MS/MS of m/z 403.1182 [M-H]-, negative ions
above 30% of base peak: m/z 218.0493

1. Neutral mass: 404.1251
2. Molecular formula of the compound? C19H21ClN4O4
3. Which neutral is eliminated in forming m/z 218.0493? C8H11NO4
4. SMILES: C1COCCC1(CC(=O)O)NC(=O)c1nc(C2CC2)n(-c2ccccc2Cl)n1
5. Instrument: Bruker timsTOF Pro 2
6. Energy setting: 40 eV
7. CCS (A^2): 209.2
